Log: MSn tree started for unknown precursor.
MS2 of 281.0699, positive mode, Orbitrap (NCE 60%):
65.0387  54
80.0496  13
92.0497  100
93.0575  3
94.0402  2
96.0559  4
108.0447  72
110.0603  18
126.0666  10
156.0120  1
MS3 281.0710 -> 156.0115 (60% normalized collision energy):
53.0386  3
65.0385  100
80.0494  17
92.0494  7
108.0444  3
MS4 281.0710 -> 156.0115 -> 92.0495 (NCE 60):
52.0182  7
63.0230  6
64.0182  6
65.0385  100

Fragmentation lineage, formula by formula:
C11H13N4O3S+ -(C5H7N3O)-> C6H6NO2S+ -(O2S)-> C6H6N+
Adduct: [M+H]+
Formula: C11H12N4O3S
Class: Benzene and substituted derivatives / Benzenesulfonamides
Name: Sulfalene
Smiles: COc1nccnc1NS(=O)(=O)c1ccc(N)cc1
